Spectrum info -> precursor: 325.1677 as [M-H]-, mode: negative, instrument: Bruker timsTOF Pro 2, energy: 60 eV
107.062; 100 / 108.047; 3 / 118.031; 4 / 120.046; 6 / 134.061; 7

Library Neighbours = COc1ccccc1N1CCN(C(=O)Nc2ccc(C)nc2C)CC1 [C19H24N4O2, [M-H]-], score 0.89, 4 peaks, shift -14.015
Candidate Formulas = C11H22N10S (0.0 ppm), C18H22N4O2 (+2.1 ppm), C13H23ClN8 (+4.8 ppm), C16H32Cl2O2 (-9.1 ppm), C11H27N4O5P (+9.4 ppm); 33 CHNOPSFCl formulas within 10 ppm
Formula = C18H22N4O2
Smiles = COc1ccccc1N1CCN(C(=O)Nc2ccnc(C)c2)CC1
